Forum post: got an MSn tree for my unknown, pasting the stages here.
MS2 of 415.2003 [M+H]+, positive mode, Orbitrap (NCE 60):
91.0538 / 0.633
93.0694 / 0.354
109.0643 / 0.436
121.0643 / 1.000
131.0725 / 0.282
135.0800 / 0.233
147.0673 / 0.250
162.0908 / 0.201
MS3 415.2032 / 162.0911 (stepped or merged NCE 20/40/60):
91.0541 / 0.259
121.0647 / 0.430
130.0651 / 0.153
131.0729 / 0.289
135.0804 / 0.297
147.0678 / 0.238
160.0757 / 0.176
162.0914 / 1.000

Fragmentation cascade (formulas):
C26H27N2O3+, minus C16H15NO2 gives C10H12NO+
Formula	C26H26N2O3
Smiles	COc1ccc(C(CNC(=O)COc2cccc(C)c2)c2c[nH]c3ccccc23)cc1
